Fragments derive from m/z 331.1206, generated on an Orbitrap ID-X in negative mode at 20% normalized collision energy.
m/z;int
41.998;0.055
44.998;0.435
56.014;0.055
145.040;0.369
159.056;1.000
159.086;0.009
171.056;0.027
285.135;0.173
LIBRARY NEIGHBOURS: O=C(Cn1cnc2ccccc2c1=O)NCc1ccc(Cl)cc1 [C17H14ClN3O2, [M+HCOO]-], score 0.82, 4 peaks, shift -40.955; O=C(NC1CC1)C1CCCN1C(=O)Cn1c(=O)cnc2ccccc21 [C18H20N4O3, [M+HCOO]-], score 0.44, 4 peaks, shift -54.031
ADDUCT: [M-H]-
NEUTRAL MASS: 332.1273
CANDIDATE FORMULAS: C19H16N4O2 (+1.7 ppm), C10H25ClN4O4S (-1.9 ppm), C11H20N6O4S (+3.6 ppm), C13H26F2O3S2 (-3.8 ppm), C10H22ClFN4O5 (+4.8 ppm); 36 CHNOPSFCl formulas within 5 ppm
FORMULA: C19H16N4O2
FRAGMENTS: 159.056 C9H7N2O-, 145.040 C8H5N2O-, 41.998 CNO-
NAME: 3-cyano-N-[1-(3-phenyl-1,2,4-oxadiazol-5-yl)propan-2-yl]benzamide
SMILES: CC(Cc1nc(-c2ccccc2)no1)NC(=O)c1cccc(C#N)c1
